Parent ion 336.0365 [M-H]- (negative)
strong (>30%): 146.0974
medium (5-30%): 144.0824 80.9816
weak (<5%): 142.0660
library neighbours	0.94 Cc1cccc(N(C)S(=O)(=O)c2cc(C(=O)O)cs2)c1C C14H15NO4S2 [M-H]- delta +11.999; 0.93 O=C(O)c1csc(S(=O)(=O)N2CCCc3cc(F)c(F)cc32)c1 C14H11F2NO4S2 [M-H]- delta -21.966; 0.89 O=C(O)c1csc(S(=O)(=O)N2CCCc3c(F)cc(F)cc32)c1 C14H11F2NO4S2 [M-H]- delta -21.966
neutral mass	337.0442
formula	C15H15NO4S2
groups	carboxylic acid, aniline nitrogen, sulfonamide, benzene ring, thiophene
smiles	CC1CCN(S(=O)(=O)c2cc(C(=O)O)cs2)c2ccccc21
name	5-[(4-methyl-1,2,3,4-tetrahydroquinolin-1-yl)sulfonyl]thiophene-3-carboxylic acid
instrument	Bruker timsTOF Pro 2
collision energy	40 eV
ccs	175.1
